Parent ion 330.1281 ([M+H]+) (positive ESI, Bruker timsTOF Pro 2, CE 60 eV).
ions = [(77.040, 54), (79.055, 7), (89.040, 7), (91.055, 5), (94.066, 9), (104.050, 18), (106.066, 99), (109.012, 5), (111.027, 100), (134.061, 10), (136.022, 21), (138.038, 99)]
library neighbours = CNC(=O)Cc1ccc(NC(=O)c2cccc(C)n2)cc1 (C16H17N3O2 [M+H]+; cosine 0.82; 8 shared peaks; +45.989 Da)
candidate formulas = C25H15N (+1.1 ppm), C17H19N3O2S (+3.1 ppm), C10H20FN3O8 (-8.0 ppm); 53 CHNOPSFCl formulas within 10 ppm
formula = C17H19N3O2S
diagnostic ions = 91.055 = benzyl/tropylium, 77.040 = phenyl
groups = amide, benzene ring, thiazole
smiles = CC(=O)NCc1ccc(C(=O)NC2CCc3ncsc3C2)cc1
